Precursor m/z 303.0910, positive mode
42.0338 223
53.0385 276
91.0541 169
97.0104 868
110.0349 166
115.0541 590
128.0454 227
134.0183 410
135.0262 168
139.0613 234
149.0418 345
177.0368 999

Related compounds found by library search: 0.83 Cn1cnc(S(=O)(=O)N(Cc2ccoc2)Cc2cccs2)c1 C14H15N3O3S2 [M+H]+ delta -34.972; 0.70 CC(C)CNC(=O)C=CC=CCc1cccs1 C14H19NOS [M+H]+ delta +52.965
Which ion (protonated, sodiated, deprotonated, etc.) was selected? [M+H]+
Possible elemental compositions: C14H14N4O2S (-0.1 ppm), C8H20Cl2N6S (-3.3 ppm), C11H21ClFO4P (-4.2 ppm), C7H17ClFN6O2P (+4.7 ppm); 26 CHNOPSFCl formulas within 5 ppm
What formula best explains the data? C14H14N4O2S
Which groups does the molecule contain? amide, furan, thiophene
Write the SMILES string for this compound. n1(C)cc(C(=O)N(Cc2ccoc2)Cc2cccs2)nn1
Instrument: Orbitrap ID-X, MSn scans merged into one pseudo-MS2
Energy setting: stepped or merged NCE 15/20/40/60
